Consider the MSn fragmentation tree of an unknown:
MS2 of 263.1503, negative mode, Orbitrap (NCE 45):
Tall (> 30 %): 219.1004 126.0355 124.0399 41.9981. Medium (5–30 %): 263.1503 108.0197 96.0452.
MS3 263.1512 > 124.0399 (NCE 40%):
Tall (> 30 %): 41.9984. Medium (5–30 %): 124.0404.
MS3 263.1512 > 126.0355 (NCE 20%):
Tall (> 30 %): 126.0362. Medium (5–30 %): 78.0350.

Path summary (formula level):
C13H19N4O2- -(C7H13N3)-> C6H6NO2-
Precursor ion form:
[M-H]-
Elemental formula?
C13H20N4O2
Resolved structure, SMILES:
CC(C)Cn1cc(NC(=O)C2CCNC(=O)C2)cn1
